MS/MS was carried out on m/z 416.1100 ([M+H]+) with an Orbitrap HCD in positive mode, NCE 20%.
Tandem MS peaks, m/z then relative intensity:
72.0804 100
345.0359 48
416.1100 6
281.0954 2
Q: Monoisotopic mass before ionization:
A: 415.1024
Q: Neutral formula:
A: C20H21N3O3S2
Q: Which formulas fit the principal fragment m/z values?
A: 345.0359 C16H13N2O3S2+, 72.0804 C4H10N+
Q: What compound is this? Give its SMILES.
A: COC(=O)c1c(NC(=O)c2nc3ccccc3s2)sc2c1CCN(C(C)C)C2
